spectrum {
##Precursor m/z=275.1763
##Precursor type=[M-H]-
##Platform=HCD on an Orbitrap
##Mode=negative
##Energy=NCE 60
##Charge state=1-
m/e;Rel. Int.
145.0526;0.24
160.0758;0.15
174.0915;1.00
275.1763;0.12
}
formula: C16H24N2O2
fragments: 174.0915 C11H12NO-, 160.0758 C10H10NO-, 145.0526 C9H7NO-
class: Indoles and derivatives
groups: ketone, tertiary amine, morpholine
smiles: CCc1c(C)[nH]c2c1C(=O)C(CN1CCOCC1)CC2
name: Molindone
